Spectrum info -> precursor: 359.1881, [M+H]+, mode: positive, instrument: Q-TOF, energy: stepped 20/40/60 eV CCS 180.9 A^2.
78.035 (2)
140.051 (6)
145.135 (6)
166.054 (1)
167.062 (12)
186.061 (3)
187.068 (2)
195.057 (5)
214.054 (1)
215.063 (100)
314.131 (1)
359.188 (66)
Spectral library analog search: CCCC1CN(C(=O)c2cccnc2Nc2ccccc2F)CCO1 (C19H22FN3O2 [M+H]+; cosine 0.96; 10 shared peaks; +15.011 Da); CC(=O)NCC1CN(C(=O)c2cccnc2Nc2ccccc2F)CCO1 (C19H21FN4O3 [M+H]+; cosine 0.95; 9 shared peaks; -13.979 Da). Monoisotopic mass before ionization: 358.1805. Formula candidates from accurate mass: C19H23FN4O2 (+0.9 ppm), C10H26N6O8 (-1.1 ppm), C21H26O5 (+7.8 ppm); 60 CHNOPSFCl formulas within 10 ppm. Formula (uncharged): C19H23FN4O2. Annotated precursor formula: C19H24FN4O2+. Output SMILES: c1ccc(F)c(Nc2ncccc2C(=O)N2CCOC(CN(C)C)C2)c1.
